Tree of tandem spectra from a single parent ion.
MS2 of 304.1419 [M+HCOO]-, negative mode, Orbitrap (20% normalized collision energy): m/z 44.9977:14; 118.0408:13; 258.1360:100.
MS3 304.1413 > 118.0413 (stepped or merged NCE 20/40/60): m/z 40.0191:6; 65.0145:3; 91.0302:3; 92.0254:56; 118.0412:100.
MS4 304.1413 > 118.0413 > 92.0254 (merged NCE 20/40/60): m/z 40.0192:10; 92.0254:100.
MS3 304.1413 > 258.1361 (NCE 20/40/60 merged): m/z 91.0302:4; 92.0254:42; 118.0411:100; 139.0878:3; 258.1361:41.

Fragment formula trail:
C14H18N5O3- -(C8H14N2O3)-> C6H4N3- -(C2H2)-> C4H2N3-
C14H18N5O3- -(CH2O2)-> C13H16N5O-
1. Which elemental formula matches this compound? C13H17N5O
2. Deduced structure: CC1NCCCC1NC(=O)c1cnc2nccn2c1
